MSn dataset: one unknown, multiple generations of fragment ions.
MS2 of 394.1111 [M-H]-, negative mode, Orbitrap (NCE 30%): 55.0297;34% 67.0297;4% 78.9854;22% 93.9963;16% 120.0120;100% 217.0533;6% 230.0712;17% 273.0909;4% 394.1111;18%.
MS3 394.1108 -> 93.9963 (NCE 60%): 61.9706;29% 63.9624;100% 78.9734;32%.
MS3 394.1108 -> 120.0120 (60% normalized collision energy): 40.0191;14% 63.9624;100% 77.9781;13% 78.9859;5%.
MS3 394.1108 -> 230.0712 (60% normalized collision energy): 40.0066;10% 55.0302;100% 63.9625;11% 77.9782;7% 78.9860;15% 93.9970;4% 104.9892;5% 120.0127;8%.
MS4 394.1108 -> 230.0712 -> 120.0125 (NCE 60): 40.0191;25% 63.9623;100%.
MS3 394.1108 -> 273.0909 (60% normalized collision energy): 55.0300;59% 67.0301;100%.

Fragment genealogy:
C17H21ClN5O2S- -(C16H17ClN4)-> CH4NO2S-
C17H21ClN5O2S- -(C14H15ClN4)-> C3H6NO2S-
C17H21ClN5O2S- -(C10H9Cl)-> C7H12N5O2S- -(C4H6N4)-> C3H6NO2S-
C17H21ClN5O2S- -(C3H7NO2S)-> C14H14ClN4-
{"formula": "C17H22ClN5O2S", "smiles": "CC(NS(C)(=O)=O)c1nnc(N2CC=C(c3cccc(Cl)c3)CC2)n1C"}
